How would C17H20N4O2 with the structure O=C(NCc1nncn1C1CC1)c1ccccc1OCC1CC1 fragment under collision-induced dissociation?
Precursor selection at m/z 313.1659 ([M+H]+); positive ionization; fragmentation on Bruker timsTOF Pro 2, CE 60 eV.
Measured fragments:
big peaks, above 30% of base peak: m/z 110.072 [C5H8N3+]	121.030 [C7H5O2+]
mid-size peaks, 5-30%: m/z 77.039 [C6H5+]	82.041 [C3H4N3+]	91.055 [C7H7+]	93.034 [C6H5O+]	97.052 [C3H5N4+]	105.070 [C8H9+]	115.055 [C9H7+]	122.073 [C6H8N3+]	133.030 [C8H5O2+]	139.099 [C6H11N4+]
Collision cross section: 175.3
